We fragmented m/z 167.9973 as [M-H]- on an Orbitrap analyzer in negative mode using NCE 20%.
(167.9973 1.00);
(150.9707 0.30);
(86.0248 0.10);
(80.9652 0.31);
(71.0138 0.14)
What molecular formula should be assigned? C3H7NO5S
Label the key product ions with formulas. 150.9707 C3H3O5S-; 86.0248 C3H4NO2-; 80.9652 HO3S-; 71.0138 C3H3O2-
Biosynthetic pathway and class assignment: Amino acids and Peptides / Small peptides
Substructure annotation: carboxylic acid; primary amine; sulfonic acid
SMILES: NC(CS(=O)(=O)O)C(=O)O
Which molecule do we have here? L-Cysteic acid
